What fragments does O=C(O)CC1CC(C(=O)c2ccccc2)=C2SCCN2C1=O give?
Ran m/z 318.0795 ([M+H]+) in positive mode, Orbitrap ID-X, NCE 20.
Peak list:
Ion m/z	Height	ion
105.0332	82	C7H5O+
134.0962	24
196.0424	100	C9H10NO2S+
218.0633	5	C12H12NOS+
272.0739	3	C15H14NO2S+
300.0685	38	C16H14NO3S+
318.0789	79	C16H16NO4S+
